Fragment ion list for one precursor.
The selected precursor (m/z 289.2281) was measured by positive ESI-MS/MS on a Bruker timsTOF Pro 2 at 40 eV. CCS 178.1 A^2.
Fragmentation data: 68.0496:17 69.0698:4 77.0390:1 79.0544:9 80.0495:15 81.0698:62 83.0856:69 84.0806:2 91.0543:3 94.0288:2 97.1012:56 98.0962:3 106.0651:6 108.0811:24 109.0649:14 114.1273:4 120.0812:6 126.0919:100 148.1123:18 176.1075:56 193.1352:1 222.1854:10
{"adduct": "[M+H]+", "neutral_mass": "288.2202", "precursor_ion": "C18H29N2O+", "fragments": "126.0919 C7H12NO+, 83.0856 C6H11+, 81.0698 C6H9+", "formula": "C18H28N2O", "rdbe": "6", "groups": "amide", "smiles": "CC1CCCCC1NC(=O)C1CCC(n2cccc2)CC1"}
